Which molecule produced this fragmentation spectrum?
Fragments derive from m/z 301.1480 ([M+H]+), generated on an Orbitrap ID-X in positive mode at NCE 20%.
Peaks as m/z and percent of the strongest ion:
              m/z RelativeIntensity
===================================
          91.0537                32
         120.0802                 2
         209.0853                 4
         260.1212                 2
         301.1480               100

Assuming [M+H]+, what neutral mass results? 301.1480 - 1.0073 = 300.1407 Da.
We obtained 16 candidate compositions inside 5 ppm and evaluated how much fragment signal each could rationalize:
C16H20N4S -0.5 ppm, 100%
C15H22ClFN2O +0.8 ppm, 100%
C14H22FN2O2P +1.4 ppm, 100%
C17H26Cl2 -1.4 ppm, 89%
C13H21FN4OS -4.3 ppm, 95%
Candidate C16H20N4S preferred (-0.5 ppm, RDBE 9); candidates such as C15H22ClFN2O achieve the same coverage only with more heteroatom kinds.
What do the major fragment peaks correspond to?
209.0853 C9H13N4S+, loss of toluene (C7H8)
91.0537 C7H7+, loss of C9H14N4S; benzyl/tropylium
Fragment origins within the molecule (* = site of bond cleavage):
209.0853 *N1CC2CN(c3nc(C)ns3)CC2C1
91.0537 *Cc1ccccc1
The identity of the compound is Cc1nsc(N2CC3CN(Cc4ccccc4)CC3C2)n1, formula C16H20N4S.
